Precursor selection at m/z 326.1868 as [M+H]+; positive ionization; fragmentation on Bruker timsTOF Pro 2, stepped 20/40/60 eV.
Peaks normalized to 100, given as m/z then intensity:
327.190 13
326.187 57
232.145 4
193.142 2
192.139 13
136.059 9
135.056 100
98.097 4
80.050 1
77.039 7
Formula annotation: C19H23N3O2
Structure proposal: C1(COc2ccccc2)CCCN(C(=O)c2n[nH]c3c2CCC3)C1
